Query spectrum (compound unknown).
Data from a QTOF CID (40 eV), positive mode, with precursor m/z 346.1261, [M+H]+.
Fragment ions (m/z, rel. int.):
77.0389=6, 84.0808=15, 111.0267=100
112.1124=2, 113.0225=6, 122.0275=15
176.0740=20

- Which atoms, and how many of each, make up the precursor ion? C14H24N3O3S2+
- Annotate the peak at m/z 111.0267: C6H7S+
- Any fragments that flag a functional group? 84.0808 = tetrahydropyridinium (piperidine type)
- Provide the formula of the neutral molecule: C14H23N3O3S2
- What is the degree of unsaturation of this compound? 5
- Which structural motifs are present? sulfonamide; urea; piperidine; thiophene
- Deduced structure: CCS(=O)(=O)N1CCC(NC(=O)NC(C)c2cccs2)CC1
